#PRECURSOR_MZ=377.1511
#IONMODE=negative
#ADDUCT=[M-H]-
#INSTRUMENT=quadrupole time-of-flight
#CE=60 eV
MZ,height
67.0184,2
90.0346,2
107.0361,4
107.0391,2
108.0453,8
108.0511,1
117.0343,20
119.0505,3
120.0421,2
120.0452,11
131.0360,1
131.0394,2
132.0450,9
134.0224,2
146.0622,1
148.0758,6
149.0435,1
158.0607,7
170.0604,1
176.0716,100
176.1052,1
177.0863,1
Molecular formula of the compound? C22H22N2O4
Candidate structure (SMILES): CC(NC(=O)COc1cccc(N2CCCC2=O)c1)c1cc2ccccc2o1
